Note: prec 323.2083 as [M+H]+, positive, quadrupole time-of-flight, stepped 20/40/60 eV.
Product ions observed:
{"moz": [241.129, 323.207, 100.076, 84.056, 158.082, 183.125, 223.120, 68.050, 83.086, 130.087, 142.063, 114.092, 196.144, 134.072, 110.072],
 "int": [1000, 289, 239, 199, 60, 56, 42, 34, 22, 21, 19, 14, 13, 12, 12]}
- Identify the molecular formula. C16H26N4O3
- Structure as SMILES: COC1CC(c2nncn2C)N(C(=O)COC2CCCCC2)C1
